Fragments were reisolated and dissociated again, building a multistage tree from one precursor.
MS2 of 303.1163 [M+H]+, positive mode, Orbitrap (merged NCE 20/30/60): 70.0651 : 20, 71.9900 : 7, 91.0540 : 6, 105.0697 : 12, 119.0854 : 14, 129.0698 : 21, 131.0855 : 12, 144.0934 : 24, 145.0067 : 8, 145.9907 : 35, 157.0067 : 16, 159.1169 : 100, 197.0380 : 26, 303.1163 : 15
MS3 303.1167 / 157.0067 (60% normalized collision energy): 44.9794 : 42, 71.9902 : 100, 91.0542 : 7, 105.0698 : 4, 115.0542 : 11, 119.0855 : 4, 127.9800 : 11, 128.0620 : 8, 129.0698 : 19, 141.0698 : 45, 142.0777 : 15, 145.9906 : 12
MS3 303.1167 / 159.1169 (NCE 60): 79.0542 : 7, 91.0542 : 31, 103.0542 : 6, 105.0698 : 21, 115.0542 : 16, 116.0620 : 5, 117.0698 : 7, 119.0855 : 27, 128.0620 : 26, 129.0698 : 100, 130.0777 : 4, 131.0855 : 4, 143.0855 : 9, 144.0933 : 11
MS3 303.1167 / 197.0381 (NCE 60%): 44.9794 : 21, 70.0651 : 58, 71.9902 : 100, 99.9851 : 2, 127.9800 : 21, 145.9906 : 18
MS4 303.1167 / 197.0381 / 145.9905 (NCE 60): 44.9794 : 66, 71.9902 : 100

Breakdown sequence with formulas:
C16H19N2O2S+, minus C11H14 gives C5H5N2O2S+
C16H19N2O2S+, minus C4H4N2O2S gives C12H15+
C16H19N2O2S+, minus C8H10 gives C8H9N2O2S+
So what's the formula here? C16H18N2O2S. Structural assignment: Cc1cccc(C2CCCN2C(=O)c2csc(=O)[nH]2)c1C.
